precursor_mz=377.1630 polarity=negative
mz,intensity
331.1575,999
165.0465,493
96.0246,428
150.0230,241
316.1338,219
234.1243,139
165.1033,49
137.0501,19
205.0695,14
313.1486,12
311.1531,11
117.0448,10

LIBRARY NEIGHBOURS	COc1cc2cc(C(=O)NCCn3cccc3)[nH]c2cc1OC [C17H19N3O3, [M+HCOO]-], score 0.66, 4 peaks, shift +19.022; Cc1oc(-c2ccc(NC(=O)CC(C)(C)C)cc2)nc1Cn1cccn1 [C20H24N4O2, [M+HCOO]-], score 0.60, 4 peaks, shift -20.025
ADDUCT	[M+HCOO]-
CANDIDATE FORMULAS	C17H21FN4O2 (-0.2 ppm), C8H23F2N8O2P (-0.5 ppm), C18H25N2O2P (-1.7 ppm); 40 CHNOPSFCl formulas within 10 ppm
FORMULA	C17H21FN4O2
PRECURSOR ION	C18H22FN4O4-
SMILES	CC(NC(=O)c1cn(C)nc1C1CCOCC1)c1cncc(F)c1
INSTRUMENT	Bruker timsTOF Pro 2
COLLISION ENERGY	40 eV
CCS	276.5
